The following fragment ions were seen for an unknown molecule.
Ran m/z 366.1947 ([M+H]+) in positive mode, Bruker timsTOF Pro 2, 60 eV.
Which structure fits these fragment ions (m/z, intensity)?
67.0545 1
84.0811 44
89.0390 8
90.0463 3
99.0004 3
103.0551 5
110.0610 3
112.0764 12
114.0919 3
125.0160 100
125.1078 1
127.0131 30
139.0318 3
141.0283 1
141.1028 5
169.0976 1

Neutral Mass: 365.1870
Precursor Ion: C19H29ClN3O2+
Fragments: 125.0160 C7H6Cl+; 112.0764 C6H10NO+; 84.0811 C5H10N+
Diagnostic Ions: 125.0160 = chlorobenzyl; 84.0811 = tetrahydropyridinium (piperidine type)
Formula: C19H28ClN3O2
Rdbe: 7
Groups: amide; urea; benzene ring; piperidine; aryl chloride
Smiles: CNC(=O)C1CCCN(C(=O)NC(CC(C)C)c2ccc(Cl)cc2)C1
